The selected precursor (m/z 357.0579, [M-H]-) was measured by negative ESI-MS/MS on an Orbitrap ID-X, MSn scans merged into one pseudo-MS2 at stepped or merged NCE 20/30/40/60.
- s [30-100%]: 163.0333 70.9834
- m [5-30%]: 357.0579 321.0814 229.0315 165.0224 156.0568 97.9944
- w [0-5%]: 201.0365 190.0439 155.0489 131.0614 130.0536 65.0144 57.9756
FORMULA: C17H15ClN4OS
PRECURSOR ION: C17H14ClN4OS-
NEUTRAL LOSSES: ClH (hydrogen chloride) to 321.0814
SMILES: Cc1ccnc(Nc2ncc(C(=O)Nc3c(C)cccc3Cl)s2)c1
